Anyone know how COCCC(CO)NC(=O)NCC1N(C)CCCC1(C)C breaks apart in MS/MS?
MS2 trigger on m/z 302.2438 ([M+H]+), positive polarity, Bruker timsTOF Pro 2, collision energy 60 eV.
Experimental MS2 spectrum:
110.0968(100) | 140.1438(80) | 183.1500(76) | 81.0707(62) | 109.1015(60) | 67.0550(58) | 126.1277(46) | 125.1201(45)
